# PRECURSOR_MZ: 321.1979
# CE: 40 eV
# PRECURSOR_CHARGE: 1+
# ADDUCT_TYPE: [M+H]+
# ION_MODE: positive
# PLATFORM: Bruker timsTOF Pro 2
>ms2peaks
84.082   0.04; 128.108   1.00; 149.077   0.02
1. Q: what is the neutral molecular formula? C18H25FN2O2
2. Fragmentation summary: 128.108 C7H14NO+; 84.082 C5H10N+
3. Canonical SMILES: CC(C)(C(=O)NCC1(c2ccc(F)cc2)CC1)N1CCOCC1
